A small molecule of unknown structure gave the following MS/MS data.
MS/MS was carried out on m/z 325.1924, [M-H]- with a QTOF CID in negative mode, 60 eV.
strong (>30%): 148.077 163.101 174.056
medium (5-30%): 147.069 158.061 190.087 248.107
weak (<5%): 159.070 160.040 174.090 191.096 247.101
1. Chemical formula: C20H26N2O2
2. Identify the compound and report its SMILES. CN(C)Cc1ccc(C(=O)Nc2cc(C(C)(C)C)ccc2O)cc1
3. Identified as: N-(5-tert-butyl-2-hydroxyphenyl)-4-[(dimethylamino)methyl]benzamide
